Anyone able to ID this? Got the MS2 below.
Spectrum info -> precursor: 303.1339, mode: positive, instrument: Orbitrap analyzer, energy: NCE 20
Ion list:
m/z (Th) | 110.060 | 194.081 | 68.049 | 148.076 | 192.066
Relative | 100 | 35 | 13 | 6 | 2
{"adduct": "[M+H]+", "neutral_mass": "302.1267", "precursor_ion": "C16H19N2O4+", "fragments": "194.081 C10H12NO3+; 110.060 C6H8NO+; 68.049 C4H6N+", "formula": "C16H18N2O4", "rdbe": "9", "groups": "carboxylic acid, tertiary amine, benzene ring", "smiles": "c12ccccc1OCCN(Cc1c(C)noc1C)C2C(=O)O"}
